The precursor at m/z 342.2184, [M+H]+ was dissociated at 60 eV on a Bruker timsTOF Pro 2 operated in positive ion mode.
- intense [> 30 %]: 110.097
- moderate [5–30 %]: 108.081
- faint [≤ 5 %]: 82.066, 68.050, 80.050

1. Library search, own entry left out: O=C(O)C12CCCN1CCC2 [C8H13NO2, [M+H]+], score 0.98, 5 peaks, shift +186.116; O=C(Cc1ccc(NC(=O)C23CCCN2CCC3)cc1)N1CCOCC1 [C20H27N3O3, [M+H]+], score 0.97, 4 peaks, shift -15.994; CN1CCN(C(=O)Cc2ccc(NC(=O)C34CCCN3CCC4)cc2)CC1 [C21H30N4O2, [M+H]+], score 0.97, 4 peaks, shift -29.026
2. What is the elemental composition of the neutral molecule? C20H27N3O2
3. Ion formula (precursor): C20H28N3O2+
4. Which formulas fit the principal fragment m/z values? 110.097 C7H12N+, 108.081 C7H10N+, 82.066 C5H8N+
5. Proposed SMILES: O=C(c1cccc(NC(=O)C23CCCN2CCC3)c1)N1CCCCC1
